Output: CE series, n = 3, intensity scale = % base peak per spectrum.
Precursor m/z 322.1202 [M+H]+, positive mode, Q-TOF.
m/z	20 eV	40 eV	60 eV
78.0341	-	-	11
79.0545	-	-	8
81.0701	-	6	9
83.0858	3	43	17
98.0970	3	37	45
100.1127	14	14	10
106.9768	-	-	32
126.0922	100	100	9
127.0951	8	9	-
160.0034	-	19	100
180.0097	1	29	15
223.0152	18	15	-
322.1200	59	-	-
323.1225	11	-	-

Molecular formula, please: C13H18F3N3OS
What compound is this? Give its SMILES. O=C(NCCc1nc(C(F)(F)F)cs1)N1CCCCCC1
